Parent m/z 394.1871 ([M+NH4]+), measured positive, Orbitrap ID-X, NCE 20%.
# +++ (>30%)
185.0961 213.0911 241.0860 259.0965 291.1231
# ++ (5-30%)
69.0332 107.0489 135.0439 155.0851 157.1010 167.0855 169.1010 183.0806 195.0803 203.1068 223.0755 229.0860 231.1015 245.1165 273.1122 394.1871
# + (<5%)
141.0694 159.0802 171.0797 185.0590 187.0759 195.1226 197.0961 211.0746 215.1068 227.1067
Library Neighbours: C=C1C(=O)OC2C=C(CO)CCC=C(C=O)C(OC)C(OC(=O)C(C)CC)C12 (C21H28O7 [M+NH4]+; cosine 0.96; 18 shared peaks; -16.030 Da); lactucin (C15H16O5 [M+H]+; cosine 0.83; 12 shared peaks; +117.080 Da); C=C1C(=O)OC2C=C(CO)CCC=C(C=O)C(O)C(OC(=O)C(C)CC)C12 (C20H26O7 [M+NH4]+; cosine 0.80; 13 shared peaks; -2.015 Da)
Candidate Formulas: C11H18F2N10O3 (+0.4 ppm), C13H30ClN2O6P (+0.7 ppm), C20H24O7 (+2.8 ppm), C14H26F2O9 (-3.2 ppm), C18H27ClF2N2S (-5.0 ppm); 51 CHNOPSFCl formulas within 5 ppm
Formula: C20H24O7
Class: Prenol lipids / Terpene lactones
Smiles: C=C(C)C(=O)OC1C(C=O)=CCCC(CO)=CC2OC(=O)C(=C)C2C1OC
